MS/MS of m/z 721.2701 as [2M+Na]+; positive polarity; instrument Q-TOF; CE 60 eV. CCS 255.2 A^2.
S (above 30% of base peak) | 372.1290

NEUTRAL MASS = 349.1402
FORMULA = C18H18F3N3O
PRECURSOR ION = C36H36F6N6NaO2+
FRAGMENTS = 372.1290 C18H18F3N3NaO+
